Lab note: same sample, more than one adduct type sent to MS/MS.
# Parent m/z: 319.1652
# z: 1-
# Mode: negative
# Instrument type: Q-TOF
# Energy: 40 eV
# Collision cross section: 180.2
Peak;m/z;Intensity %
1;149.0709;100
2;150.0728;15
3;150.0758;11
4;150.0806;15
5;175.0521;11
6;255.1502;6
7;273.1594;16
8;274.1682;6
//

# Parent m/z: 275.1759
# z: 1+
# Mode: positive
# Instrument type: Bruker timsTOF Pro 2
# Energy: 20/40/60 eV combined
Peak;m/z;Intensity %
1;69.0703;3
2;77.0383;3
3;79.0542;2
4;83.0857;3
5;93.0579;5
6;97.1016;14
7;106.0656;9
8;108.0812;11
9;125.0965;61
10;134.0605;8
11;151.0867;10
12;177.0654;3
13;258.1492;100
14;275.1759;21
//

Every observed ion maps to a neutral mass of 274.1670 from 319.1652 as [M+HCOO]-, 274.1686 from 275.1759 as [M+H]+.
Question: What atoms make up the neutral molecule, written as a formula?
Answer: C16H22N2O2
Question: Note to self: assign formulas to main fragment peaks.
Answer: from the [M+H]+ precursor, 258.1492 C16H20NO2+, 151.0867 C8H11N2O+, 125.0965 C8H13O+, 108.0812 C7H10N+, 97.1016 C7H13+
Question: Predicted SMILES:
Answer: C1(C(=O)Nc2cc(C(N)=O)ccc2C)C(C)(C)C1(C)C
